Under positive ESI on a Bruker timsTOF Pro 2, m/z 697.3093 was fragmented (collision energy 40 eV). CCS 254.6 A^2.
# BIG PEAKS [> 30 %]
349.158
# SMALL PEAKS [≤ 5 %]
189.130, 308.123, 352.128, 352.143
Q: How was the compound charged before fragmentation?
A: [2M+H]+
Q: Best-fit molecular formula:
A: C18H24N2O3S
Q: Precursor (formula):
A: C36H49N4O6S2+
Q: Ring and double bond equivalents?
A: 8
Q: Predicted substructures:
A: amide; sulfone; aniline nitrogen; benzene ring
Q: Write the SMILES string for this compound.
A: Cc1cccc2c1N(C1CC1)CCN2C(=O)C1CCCCS1(=O)=O
Q: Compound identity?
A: 2-(4-cyclopropyl-5-methyl-1,2,3,4-tetrahydroquinoxaline-1-carbonyl)-1lambda6-thiane-1,1-dione
